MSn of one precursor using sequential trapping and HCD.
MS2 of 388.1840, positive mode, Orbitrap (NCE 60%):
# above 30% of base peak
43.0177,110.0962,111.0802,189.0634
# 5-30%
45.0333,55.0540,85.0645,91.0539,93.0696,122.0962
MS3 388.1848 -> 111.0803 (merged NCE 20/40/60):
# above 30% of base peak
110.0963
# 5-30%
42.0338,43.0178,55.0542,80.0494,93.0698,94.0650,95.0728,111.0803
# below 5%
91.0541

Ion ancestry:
C18H25F3N3O3+ -(C11H14F3N3O2)-> C7H11O+
Question: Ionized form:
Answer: [M+H]+
Question: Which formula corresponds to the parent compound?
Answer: C18H24F3N3O3
Question: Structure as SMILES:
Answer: CC1(C2CCCN(C(=O)Cn3nc(C(F)(F)F)c4c3CCC4)C2)OCCO1
